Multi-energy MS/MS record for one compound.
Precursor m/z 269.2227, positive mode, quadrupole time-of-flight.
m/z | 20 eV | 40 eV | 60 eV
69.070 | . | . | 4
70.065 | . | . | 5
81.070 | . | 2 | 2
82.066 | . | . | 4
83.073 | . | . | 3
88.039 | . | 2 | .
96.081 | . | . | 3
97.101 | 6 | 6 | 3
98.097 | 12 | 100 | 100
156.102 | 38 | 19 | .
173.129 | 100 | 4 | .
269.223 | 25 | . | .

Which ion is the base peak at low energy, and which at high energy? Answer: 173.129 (C8H17N2O2+) and 98.097 (C6H12N+), respectively.
Adduct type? [M+H]+. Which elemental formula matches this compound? C15H28N2O2. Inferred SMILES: C1C(N)CCN(C(=O)COC2CCCC(C)C2)C1C. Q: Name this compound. 1-(4-amino-2-methylpiperidin-1-yl)-2-[(3-methylcyclohexyl)oxy]ethan-1-one.
